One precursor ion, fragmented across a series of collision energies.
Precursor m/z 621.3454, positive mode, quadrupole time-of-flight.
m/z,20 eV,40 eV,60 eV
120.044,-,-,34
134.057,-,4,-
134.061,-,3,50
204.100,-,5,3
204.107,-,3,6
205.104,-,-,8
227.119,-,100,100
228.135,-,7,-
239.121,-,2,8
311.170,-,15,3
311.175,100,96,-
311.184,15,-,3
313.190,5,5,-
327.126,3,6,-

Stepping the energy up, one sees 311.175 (C19H23N2O2+) lose its lead to 227.119 (C14H15N2O+).
1. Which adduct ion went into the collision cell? [2M+H]+
2. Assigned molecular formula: C19H22N2O2
3. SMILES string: CN(C(=O)c1cccc(NC2CCOCC2)c1)c1ccccc1
4. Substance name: N-methyl-3-[(oxan-4-yl)amino]-N-phenylbenzamide
